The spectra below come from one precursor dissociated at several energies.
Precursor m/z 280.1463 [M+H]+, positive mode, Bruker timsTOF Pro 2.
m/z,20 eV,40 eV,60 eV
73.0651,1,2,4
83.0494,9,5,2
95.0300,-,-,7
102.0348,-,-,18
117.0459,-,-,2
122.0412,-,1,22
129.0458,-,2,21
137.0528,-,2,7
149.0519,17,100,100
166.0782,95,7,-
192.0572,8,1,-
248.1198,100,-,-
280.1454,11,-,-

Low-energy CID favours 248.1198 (C13H15FN3O+), whereas high-energy CID favours 149.0519 (C8H6FN2+).
Peak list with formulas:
248.1198 C13H15FN3O+; 166.0782 C8H9FN3+; 149.0519 C8H6FN2+
Provide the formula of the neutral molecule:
C14H18FN3O2
Resolved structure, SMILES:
COC(C)(C)CC(=O)NCc1nc2c(F)cccc2[nH]1
